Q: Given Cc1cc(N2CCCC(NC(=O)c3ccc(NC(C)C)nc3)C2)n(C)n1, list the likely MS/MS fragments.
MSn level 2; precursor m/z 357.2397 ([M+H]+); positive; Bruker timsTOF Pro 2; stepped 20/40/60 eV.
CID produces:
dominant [30-100%]	121.0405,163.0878,357.2410
intermediate [5-30%]	93.0458
minor [0-5%]	178.1337
CCS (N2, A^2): 190.8
